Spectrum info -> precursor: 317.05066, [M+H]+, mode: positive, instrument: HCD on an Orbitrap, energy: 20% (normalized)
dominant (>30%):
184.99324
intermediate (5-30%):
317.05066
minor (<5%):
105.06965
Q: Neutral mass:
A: 316.0437
Q: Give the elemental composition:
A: C16H13ClN2OS
Q: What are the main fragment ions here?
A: 184.99324 C7H6ClN2S+, 105.06965 C8H9+
Q: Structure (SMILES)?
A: c1cccc(CCC(=O)Nc2nc3ccc(Cl)cc3s2)c1
